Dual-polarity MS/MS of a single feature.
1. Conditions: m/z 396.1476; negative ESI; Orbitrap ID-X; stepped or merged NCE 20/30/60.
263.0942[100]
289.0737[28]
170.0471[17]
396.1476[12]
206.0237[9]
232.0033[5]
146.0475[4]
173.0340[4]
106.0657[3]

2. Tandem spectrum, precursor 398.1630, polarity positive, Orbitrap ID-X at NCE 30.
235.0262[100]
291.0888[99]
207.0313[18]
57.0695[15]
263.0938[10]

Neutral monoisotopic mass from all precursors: 397.1549 from 396.1476 as [M-H]-, 397.1557 from 398.1630 as [M+H]+.
Composition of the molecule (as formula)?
C22H24ClN3O2
Identify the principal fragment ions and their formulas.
from the [M+H]+ precursor, 291.0888 C15H16ClN2O2+; 263.0938 C14H16ClN2O+; 235.0262 C11H8ClN2O2+; 207.0313 C10H8ClN2O+; 57.0695 C4H9+
What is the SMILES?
Cc1cccc(NC(=O)CCc2nc3cc(Cl)ccc3n(CC(C)C)c2=O)c1
